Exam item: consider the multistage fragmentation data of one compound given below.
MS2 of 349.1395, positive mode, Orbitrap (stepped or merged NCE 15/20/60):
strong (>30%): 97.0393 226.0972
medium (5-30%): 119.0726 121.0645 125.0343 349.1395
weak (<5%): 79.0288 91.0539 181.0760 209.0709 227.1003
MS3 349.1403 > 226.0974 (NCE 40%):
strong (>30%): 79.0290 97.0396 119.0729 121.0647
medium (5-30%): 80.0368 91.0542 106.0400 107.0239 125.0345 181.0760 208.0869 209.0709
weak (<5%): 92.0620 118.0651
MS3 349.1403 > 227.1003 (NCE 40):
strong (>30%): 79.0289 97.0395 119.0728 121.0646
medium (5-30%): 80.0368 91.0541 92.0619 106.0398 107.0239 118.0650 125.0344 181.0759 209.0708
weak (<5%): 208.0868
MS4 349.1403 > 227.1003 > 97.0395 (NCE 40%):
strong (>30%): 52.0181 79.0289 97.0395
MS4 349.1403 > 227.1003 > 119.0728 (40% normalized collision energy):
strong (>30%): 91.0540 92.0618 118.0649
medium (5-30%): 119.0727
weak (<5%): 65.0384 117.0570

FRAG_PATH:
C18H17N6O2+ -(C5H5N3O)-> C13H12N3O+
Q: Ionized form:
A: [M+H]+
Q: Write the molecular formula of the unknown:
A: C18H16N6O2
Q: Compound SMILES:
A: n1ccncc1C(=O)NCc1cccc(CNC(=O)c2cnccn2)c1
